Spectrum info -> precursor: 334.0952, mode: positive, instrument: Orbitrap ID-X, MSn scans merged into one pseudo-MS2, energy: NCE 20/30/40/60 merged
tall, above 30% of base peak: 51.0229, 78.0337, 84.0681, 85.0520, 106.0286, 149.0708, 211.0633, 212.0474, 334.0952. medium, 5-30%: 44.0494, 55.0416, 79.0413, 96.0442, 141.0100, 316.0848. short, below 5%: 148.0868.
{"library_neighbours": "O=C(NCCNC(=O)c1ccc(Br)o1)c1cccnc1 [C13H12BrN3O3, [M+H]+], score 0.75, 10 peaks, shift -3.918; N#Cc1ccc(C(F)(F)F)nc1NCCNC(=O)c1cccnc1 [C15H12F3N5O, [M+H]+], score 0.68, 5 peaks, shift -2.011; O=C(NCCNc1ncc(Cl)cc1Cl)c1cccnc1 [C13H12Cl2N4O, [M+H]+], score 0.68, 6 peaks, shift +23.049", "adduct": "[M+H]+", "neutral_mass": "333.0880", "formula": "C16H16ClN3O3", "fragments": "211.0633 C10H12ClN2O+, 106.0286 C6H4NO+, 84.0681 C4H8N2+", "smiles": "O=C(COc1ccccc1Cl)NCCNC(=O)c1cccnc1"}
